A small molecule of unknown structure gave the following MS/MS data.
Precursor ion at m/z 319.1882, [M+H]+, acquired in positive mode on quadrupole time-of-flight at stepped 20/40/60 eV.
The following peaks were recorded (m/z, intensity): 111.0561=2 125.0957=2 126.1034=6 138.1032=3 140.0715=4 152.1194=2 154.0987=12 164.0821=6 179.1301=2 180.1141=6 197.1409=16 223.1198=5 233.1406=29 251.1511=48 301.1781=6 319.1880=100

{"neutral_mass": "318.1804", "precursor_ion": "C15H23N6O2+", "fragments": "251.1511 C12H19N4O2+; 233.1406 C12H17N4O+; 197.1409 C9H17N4O+", "formula": "C15H22N6O2", "rdbe": "8", "groups": "amide, morpholine, imidazole", "smiles": "CC(C)c1n[nH]c(C2CN(C(=O)CCn3ccnc3)CCO2)n1"}
